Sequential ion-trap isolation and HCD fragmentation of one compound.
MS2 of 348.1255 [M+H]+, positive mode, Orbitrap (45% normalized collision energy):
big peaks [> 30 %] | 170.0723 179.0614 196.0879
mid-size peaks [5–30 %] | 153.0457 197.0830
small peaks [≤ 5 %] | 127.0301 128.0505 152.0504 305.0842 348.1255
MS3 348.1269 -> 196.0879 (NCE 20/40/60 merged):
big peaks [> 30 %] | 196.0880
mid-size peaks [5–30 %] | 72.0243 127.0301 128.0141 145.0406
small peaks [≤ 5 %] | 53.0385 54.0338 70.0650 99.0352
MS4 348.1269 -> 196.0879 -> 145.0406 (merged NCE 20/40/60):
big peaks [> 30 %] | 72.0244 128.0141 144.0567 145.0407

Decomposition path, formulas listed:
C16H16F2N5O2+ -(C7H5FN2O)-> C9H11FN3O+ -(CH6FN)-> C8H5N2O+
1. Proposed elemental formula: C16H15F2N5O2
2. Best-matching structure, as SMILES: Cc1nc(N2CCN(c3nc4ccc(F)cc4o3)CC2)[nH]c(=O)c1F
3. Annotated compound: 5-fluoro-2-[4-(6-fluoro-1,3-benzoxazol-2-yl)piperazin-1-yl]-6-methyl-3,4-dihydropyrimidin-4-one
